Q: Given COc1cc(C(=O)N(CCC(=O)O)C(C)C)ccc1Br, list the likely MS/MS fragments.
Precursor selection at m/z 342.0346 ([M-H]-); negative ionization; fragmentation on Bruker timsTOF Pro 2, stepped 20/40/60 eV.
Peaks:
{"Mz": [270.014,78.920,342.035,184.962],
 "intensity": [1.000,0.705,0.223,0.159],
 "label": ["C11H13BrNO2-","Br-","C14H17BrNO4-","C7H6BrO-"]}
Collision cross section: 171.6
